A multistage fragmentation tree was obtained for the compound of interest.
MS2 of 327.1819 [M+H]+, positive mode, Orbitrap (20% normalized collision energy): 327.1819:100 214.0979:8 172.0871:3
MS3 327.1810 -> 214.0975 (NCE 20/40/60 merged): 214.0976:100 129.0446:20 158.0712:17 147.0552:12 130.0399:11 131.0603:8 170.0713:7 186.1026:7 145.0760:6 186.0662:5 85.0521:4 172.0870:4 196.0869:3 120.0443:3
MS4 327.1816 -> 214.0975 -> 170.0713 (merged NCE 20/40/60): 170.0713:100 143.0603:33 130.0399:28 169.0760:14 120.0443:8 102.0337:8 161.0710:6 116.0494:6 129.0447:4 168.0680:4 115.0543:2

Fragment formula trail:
C18H23N4O2+ -(C6H11NO)-> C12H12N3O+ -(C2H4O)-> C10H8N3+
- Which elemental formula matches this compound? C18H22N4O2
- Annotation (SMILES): O=C(C1CN(c2cnc3ccccc3n2)CCO1)N1CCCCC1
- Title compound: 2-[2-(piperidine-1-carbonyl)morpholin-4-yl]quinoxaline
